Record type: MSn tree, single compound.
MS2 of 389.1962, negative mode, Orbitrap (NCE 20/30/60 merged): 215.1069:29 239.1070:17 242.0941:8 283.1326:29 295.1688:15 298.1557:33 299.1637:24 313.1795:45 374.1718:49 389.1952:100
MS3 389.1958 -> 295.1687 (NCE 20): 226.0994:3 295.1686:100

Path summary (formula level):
C22H29O6- -(C2H6O4)-> C20H23O2-
1. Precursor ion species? [M-H]-
2. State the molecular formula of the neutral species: C22H30O6
3. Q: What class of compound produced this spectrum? Terpene lactones
4. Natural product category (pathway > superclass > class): Terpenoids > Diterpenoids
5. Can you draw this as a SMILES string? COc1c(C(C)C)c(O)c(O)c2c1C(OC)C1OC(=O)C23CCCC(C)(C)C13
6. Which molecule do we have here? 11,12-Dihydroxy-7,14-dimethoxy-8,11,13-abietatrien-20,6-olide
